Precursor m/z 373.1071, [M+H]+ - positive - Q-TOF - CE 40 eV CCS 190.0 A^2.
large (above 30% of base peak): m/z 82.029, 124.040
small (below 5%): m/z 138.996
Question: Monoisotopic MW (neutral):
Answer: 372.0989
Question: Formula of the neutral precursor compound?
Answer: C18H17ClN4O3
Question: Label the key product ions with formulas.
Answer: 124.040 C6H6NO2+, 82.029 C4H4NO+
Question: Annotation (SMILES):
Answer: Cc1noc(C)c1C(=O)N(Cc1nnc(-c2ccc(Cl)cc2)o1)C1CC1
Question: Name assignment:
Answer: N-{[5-(4-chlorophenyl)-1,3,4-oxadiazol-2-yl]methyl}-N-cyclopropyl-3,5-dimethyl-1,2-oxazole-4-carboxamide
